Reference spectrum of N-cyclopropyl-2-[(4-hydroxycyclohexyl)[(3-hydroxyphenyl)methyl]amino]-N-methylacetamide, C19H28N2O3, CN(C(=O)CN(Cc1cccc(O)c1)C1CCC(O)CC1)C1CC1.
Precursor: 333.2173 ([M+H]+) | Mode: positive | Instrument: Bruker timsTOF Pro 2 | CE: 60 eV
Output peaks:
strong (>30%): 107.050
medium (5-30%): 77.040 79.055
weak (<5%): 81.071
